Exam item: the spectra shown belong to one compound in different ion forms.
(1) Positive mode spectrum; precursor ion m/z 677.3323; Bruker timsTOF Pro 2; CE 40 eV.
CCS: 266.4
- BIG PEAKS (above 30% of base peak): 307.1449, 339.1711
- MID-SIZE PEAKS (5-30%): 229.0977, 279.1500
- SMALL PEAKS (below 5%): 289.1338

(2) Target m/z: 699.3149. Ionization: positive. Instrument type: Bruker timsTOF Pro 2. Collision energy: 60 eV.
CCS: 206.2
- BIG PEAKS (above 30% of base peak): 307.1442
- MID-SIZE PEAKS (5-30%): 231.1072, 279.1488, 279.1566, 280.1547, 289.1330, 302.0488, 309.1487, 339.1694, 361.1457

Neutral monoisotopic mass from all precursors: 338.1625 from 677.3323 as [2M+H]+, 338.1628 from 699.3149 as [2M+Na]+.
1. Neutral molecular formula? C20H22N2O3
2. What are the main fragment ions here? from the [2M+Na]+ precursor, 309.1487 C20H21O3+; 307.1442 C19H19N2O2+; 289.1330 C19H17N2O+; 279.1488 C18H19N2O+
3. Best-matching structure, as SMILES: COC(C)(C(=O)Nc1ccc2c(c1)CCCC(=O)N2)c1ccccc1
